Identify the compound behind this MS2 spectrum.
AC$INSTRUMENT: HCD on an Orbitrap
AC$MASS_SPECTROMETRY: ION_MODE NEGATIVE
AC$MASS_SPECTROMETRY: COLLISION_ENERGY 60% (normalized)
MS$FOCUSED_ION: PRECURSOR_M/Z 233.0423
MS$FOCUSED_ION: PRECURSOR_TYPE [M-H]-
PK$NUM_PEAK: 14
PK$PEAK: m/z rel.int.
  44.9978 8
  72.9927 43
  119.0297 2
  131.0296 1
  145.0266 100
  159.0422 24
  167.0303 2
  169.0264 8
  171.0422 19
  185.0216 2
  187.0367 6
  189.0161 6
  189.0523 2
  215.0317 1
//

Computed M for [M-H]-: 233.0423 + 1.0073 = 234.0496
Formula: C10H9F3O3, -3.4 ppm, RDBE 5 (one of 11 candidates at 5 ppm).
Top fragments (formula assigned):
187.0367 C9H6F3O-, loss of formic acid (or H2O + CO) (CH2O2)
171.0422 C9H6F3-, loss of CH2O3
169.0264 C9H4F3-, loss of CH4O3
159.0422 C8H6F3-, loss of C2H2O3
145.0266 C7H4F3-, loss of C3H4O3
72.9927 C2HO3-, loss of C8H7F3
44.9978 CHO2-, loss of C9H7F3O
Annotation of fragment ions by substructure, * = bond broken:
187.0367 *C(O)Cc1cccc(C(F)(F)F)c1
171.0422 *C(*)Cc1cccc(C(F)(F)F)c1
169.0264 *C(*)Cc1cccc(C(F)(F)F)c1
159.0422 *Cc1cccc(C(F)(F)F)c1
Pretty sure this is O=C(O)C(O)Cc1cccc(C(F)(F)F)c1 - formula checks out as C10H9F3O3.
Isomers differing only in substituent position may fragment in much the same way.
